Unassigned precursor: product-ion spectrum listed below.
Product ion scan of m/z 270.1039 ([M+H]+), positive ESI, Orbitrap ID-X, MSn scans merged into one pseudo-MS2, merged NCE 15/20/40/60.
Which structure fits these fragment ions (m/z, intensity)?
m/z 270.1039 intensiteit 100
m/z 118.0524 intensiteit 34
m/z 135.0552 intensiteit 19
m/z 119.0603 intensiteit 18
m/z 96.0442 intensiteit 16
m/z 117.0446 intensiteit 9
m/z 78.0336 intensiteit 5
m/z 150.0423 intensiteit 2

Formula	C15H12FN3O
Groups	amide; benzene ring; pyridine; imidazole; aryl fluoride
Smiles	Cc1cc(F)ccc1NC(=O)c1ccc2nccn2c1
